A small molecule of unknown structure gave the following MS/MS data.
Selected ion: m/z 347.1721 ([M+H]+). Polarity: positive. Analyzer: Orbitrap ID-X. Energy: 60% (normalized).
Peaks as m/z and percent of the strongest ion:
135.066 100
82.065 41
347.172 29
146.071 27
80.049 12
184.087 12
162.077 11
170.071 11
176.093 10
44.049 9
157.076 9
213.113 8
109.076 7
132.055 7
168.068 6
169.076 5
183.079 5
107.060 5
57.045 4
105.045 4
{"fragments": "184.087 C11H10N3+; 146.071 C8H8N3+; 135.066 C6H7N4+; 82.065 C5H8N+; 80.049 C5H6N+", "formula": "C18H18N8", "smiles": "Cc1nnc2ccc(N3CC4CN(c5cccnc5C#N)CC4C3)nn12"}
